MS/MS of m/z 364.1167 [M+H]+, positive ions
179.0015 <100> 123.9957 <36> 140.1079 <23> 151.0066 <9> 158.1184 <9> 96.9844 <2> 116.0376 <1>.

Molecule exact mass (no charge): 363.1098. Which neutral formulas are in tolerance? C16H18ClN5O3 (-1.1 ppm), C9H17F4N7O2S (-1.7 ppm), C17H13F4N5 (-3.5 ppm), C10H23Cl2N5O5 (+5.0 ppm), C15H19F2NO7 (-9.7 ppm); 104 CHNOPSFCl formulas within 10 ppm. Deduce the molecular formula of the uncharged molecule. C16H18ClN5O3. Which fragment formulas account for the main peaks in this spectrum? 158.1184 C8H16NO2+; 140.1079 C8H14NO+; 123.9957 C6H3ClN+. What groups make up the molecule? carboxylic acid; amide; benzene ring; piperidine; aryl chloride. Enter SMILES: C1CCN(C(=O)c2ccc(-n3cnnn3)cc2Cl)C(CCC(=O)O)C1. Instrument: Bruker timsTOF Pro 2. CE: stepped 20/40/60 eV. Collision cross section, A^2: 185.2.
